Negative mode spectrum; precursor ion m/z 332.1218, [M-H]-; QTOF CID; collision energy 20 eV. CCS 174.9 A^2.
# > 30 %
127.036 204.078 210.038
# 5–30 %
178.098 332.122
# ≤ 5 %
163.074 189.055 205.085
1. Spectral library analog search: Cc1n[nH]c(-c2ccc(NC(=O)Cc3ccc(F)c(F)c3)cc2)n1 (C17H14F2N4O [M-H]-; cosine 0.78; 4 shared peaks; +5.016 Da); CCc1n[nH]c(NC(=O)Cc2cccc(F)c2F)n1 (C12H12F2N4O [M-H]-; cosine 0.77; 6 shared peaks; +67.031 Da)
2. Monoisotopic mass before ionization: 333.1289
3. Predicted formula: C17H17F2N3O2
4. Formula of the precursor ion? C17H16F2N3O2-
5. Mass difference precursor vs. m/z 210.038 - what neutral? C7H10N2
6. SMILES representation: CN(Cc1ccncc1)C(=O)CNC(=O)Cc1ccc(F)c(F)c1
